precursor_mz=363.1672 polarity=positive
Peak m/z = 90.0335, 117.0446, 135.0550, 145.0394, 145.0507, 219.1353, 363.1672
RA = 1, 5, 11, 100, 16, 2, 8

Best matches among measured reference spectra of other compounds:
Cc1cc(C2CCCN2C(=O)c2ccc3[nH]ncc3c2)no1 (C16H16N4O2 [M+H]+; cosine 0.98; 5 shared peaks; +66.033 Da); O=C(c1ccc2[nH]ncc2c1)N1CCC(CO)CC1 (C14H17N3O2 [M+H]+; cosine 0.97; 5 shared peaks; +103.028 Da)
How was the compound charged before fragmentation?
[M+H]+
Candidate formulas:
C10H19F5N8O (-0.8 ppm), C17H28ClFN2OS (+1.2 ppm), C18H18N8O (-1.2 ppm), C14H29ClF2N2O2S (-2.0 ppm), C12H23ClN8O3 (+4.9 ppm); 36 CHNOPSFCl formulas within 5 ppm
What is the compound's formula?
C18H18N8O
Give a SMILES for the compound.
Cn1ncc2c(N3CCN(C(=O)c4ccc5nc[nH]c5c4)CC3)ncnc21
Instrument:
Orbitrap ID-X
Energy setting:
stepped or merged NCE 20/30/60
